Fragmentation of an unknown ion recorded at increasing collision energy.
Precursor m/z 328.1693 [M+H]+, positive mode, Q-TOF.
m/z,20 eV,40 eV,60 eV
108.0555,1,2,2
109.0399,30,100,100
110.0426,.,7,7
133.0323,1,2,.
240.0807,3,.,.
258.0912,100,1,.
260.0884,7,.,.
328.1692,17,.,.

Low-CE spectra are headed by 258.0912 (C10H16N3O3S+); high-CE spectra are headed by 109.0399 (C5H5N2O+).
Q: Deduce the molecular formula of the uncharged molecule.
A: C15H25N3O3S
Q: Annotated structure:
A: CCC(CC)n1nc(C)cc1C(=O)NC1CCS(=O)(=O)CC1
